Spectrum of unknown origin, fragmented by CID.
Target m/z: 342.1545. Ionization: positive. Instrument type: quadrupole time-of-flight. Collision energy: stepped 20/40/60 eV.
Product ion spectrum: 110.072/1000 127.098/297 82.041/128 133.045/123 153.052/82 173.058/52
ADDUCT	[M+H]+
NEUTRAL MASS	341.1463
FORMULA	C15H18F3N5O
RDBE	8
SMILES	N(Cc1cnn(CC)n1)C(=O)NC(C)c1ccccc1C(F)(F)F
NAME	3-[(2-ethyl-2H-1,2,3-triazol-4-yl)methyl]-1-{1-[2-(trifluoromethyl)phenyl]ethyl}urea
